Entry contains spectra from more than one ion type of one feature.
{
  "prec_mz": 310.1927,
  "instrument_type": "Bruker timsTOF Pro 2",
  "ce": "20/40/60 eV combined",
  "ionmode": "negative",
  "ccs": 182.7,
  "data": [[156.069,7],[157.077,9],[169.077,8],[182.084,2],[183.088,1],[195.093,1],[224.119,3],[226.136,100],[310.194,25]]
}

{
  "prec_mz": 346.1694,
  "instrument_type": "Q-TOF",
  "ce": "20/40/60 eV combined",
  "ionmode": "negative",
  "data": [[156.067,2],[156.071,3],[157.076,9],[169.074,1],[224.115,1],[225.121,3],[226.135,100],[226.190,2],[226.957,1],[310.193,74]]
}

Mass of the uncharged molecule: 311.2000 from 310.1927 as [M-H]-, 311.2000 from 346.1694 as [M+Cl]-.
1. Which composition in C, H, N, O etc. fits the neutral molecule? C19H25N3O
2. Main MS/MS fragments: from the [M-H]- precursor, 226.136 C14H16N3-; 169.077 C11H9N2-; 157.077 C10H9N2-; 156.069 C10H8N2-
3. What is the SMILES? CC(C)CC(=O)N1CCCC(c2nc(-c3ccccc3)c[nH]2)C1
